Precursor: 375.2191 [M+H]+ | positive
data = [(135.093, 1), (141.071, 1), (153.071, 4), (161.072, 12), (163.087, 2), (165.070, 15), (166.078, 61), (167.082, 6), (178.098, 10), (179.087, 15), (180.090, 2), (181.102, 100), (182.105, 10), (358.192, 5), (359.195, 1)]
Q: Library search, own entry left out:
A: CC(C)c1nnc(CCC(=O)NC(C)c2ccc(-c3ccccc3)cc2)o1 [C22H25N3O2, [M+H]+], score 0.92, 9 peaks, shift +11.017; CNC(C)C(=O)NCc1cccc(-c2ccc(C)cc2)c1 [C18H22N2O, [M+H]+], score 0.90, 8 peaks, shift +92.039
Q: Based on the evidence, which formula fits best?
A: C23H26N4O
Q: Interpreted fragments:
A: 358.192 C23H24N3O+, 181.102 C14H13+, 179.087 C14H11+, 178.098 C9H12N3O+, 166.078 C13H10+, 165.070 C13H9+, 161.072 C9H9N2O+, 153.071 C12H9+
Q: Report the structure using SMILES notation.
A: Cc1ccccc1-c1ccccc1CNCC1CCn2ncc(C(N)=O)c2C1
Q: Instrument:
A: Bruker timsTOF Pro 2
Q: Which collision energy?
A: 40 eV
Q: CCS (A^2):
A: 186.9
